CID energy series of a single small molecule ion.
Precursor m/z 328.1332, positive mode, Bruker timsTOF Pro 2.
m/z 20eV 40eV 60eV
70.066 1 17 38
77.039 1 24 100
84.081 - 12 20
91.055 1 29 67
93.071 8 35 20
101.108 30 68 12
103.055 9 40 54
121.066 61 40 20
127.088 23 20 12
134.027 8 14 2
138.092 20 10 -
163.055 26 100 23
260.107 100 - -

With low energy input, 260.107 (C10H18N3O3S+) is the prominent product ion; with high energy input, 77.039 (C6H5+) is.
Ion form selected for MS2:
[M+H]+
Elemental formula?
C14H21N3O4S
SMILES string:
CCC1C(=O)NCCN1S(=O)(=O)N1CCCC1c1ccco1
